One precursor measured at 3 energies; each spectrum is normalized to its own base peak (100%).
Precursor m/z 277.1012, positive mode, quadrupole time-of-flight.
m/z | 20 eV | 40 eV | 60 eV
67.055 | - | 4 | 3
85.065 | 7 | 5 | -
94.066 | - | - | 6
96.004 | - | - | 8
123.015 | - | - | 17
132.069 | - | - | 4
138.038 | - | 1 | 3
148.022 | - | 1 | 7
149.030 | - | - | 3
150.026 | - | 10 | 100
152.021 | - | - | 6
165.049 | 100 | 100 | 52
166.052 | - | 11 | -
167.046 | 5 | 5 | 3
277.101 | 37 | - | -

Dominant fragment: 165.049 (C8H9N2S+) at low energy, 150.026 (C7H6N2S+) at high energy.
Adduct	[M+H]+
Fragments	165.049 C8H9N2S+; 150.026 C7H6N2S+
Formula	C14H16N2O2S
Smiles	Cn1c(=NC(=O)C2CCOCC2)sc2ccccc21
